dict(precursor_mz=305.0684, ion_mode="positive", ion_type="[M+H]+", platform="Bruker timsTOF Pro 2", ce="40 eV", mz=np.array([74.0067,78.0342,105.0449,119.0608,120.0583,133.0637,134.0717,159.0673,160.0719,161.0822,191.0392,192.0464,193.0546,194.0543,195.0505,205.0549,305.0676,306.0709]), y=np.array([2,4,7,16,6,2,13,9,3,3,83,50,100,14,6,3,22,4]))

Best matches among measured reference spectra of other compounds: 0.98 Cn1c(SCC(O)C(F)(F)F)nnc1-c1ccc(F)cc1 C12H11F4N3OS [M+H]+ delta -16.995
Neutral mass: 304.0606
Possible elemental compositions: C14H13N2O4P (-0.6 ppm), C11H11F3N4OS (+1.8 ppm), C12H12F3N2O2P (+7.5 ppm); 67 CHNOPSFCl formulas within 10 ppm
Determine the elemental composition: C11H11F3N4OS
In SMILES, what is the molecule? Cn1c(SCC(O)C(F)(F)F)nnc1-c1cccnc1
